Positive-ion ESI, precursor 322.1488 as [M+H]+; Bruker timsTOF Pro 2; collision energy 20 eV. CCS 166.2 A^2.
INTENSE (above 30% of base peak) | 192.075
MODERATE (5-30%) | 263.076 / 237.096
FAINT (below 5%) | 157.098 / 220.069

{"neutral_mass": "321.1413", "precursor_ion": "C12H19F3N5O2+", "fragments": "263.076 C9H10F3N4O2+; 237.096 C8H12F3N4O+; 192.075 C7H9F3N3+; 157.098 C7H13N2O2+", "formula": "C12H18F3N5O2", "rdbe": "5", "groups": "amide, aniline nitrogen, urea, pyrazole, trifluoromethyl", "smiles": "CC(C)NC(=O)NC(=O)C(C)Nc1ccn(CC(F)(F)F)n1"}
